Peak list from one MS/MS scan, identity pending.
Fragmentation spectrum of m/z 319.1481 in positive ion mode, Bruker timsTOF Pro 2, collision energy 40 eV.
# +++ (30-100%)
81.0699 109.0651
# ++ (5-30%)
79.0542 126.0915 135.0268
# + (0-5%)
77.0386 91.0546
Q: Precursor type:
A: [M+H]+
Q: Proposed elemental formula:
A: C17H22N2O2S
Q: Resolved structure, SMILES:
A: CNC(=O)C1CCCCC1NC(=O)C1CSc2ccccc21
